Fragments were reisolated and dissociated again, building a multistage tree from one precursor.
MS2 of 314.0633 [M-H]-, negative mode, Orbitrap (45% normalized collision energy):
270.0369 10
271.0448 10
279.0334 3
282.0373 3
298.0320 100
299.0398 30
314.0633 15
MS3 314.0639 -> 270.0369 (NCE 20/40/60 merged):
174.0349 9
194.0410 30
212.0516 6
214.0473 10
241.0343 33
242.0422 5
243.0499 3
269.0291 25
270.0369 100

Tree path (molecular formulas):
C17H10F2NO3- -(C2H4O)-> C15H6F2NO2-
1. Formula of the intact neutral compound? C17H11F2NO3
2. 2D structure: COc1ccc(C(=O)c2c[nH]c3cc(F)c(F)cc3c2=O)cc1
